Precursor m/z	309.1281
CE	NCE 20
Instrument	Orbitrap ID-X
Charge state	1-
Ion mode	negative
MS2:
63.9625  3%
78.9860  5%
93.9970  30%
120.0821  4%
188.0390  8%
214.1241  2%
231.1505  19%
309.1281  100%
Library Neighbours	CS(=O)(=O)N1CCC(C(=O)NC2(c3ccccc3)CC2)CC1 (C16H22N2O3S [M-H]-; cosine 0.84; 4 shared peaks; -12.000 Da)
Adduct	[M-H]-
Formula	C15H22N2O3S
Precursor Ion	C15H21N2O3S-
Fragments	231.1505 C14H19N2O-, 188.0390 C7H10NO3S-, 120.0821 C8H10N-, 93.9970 CH4NO2S-, 78.9860 CH3O2S-
Smiles	Cc1cc(C)cc(NC(=O)C2CCN(S(C)(=O)=O)CC2)c1
